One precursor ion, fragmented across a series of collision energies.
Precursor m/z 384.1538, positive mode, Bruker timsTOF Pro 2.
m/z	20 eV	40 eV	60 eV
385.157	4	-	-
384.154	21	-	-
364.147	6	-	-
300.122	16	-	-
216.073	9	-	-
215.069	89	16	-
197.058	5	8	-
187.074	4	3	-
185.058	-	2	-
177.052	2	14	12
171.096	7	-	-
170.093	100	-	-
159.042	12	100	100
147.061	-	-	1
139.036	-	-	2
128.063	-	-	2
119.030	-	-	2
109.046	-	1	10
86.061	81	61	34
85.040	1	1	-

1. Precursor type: [M+H]+
2. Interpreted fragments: 300.122 C15H17F3NO2+; 215.069 C11H10F3O+; 159.042 C8H6F3+; 86.061 C4H8NO+
3. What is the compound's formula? C18H20F3N3O3
4. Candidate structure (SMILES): Cc1noc(C2COCCN2C(=O)CCCc2cccc(C(F)(F)F)c2)n1
